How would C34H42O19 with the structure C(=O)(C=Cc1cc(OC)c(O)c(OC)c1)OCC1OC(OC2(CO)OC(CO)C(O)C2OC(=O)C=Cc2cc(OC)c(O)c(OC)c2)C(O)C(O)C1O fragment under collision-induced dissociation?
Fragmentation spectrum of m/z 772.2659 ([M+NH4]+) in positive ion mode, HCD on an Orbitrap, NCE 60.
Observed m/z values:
91.0541 21 C7H7+
119.0491 49 C8H7O+
147.0441 56 C9H7O2+
175.0393 100 C10H7O3+
179.0706 4 C10H11O3+
207.0655 49 C11H11O4+
